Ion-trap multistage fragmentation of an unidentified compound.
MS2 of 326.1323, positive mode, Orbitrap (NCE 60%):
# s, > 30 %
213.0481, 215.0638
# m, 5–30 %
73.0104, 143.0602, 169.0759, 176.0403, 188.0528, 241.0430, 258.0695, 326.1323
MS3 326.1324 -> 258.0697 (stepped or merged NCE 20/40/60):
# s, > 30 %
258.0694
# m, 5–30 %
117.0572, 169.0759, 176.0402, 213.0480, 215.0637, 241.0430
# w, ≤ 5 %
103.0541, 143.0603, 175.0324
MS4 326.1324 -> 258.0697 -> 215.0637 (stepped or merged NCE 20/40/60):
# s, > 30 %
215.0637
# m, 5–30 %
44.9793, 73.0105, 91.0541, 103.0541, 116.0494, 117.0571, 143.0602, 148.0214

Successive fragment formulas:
C18H20N3OS+ -(C5H8)-> C13H12N3OS+ -(CHNO)-> C12H11N2S+
ADDUCT	[M+H]+
FORMULA	C18H19N3OS
SMILES	Cc1c(C(=O)NC2CCCC2)sc2nc(-c3ccccc3)cn12
